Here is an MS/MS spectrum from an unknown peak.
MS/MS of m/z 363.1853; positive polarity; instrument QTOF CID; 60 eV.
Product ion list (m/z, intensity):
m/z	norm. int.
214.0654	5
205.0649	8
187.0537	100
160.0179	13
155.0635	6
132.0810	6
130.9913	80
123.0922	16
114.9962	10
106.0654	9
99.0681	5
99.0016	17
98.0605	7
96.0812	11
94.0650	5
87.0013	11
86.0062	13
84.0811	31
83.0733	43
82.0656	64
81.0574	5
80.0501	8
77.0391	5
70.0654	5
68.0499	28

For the [M+H]+ case the neutral comes to 363.1853 - 1.0073 = 362.1780 Da.
Note: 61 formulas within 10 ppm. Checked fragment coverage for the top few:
C18H26N4O2S +1.0 ppm, 98%
C15H27FN4O3S -2.1 ppm, 98%
C16H28FN2O4P +2.6 ppm, 92%
C16H31N2O3PS -3.5 ppm, 95%
C17H31ClN2O2S -4.0 ppm, 94%
Result: C18H26N4O2S (+1.0 ppm, RDBE 8). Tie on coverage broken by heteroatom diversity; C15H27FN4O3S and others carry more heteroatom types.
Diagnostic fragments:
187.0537 C7H11N2O2S+, loss of C11H16N2
130.9913 C3H3N2O2S+, loss of C15H24N2
99.0016 C3H3N2S+, loss of C15H24N2O2
84.0811 C5H10N+, loss of C13H17N3O2S; tetrahydropyridinium (piperidine type)
83.0733 C5H9N+, loss of C13H18N3O2S
82.0656 C5H8N+, loss of C13H19N3O2S
68.0499 C4H6N+, loss of C14H21N3O2S
Spectrum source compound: CC(C)Cn1cnc(S(=O)(=O)N2CCCC(Nc3ccccc3)C2)c1, C18H26N4O2S.
